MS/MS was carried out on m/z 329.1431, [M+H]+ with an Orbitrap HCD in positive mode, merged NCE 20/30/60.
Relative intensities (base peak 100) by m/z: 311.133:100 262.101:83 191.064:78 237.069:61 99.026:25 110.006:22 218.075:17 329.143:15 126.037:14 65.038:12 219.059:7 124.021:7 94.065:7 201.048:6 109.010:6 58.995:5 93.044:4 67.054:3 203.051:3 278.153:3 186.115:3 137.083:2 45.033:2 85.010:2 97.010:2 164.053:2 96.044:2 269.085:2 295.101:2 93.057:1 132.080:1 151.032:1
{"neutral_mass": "328.1358", "precursor_ion": "C17H21N4OS+", "fragments": "311.133 C17H19N4S+; 262.101 C13H16N3OS+; 191.064 C10H11N2S+", "neutral_losses": "H2O (water) to 311.133", "formula": "C17H20N4OS", "rdbe": "10", "groups": "amide, thiazole", "smiles": "C(Cn1cccc1)NC(=O)c1nc(-n2cccc2)sc1C(C)C"}
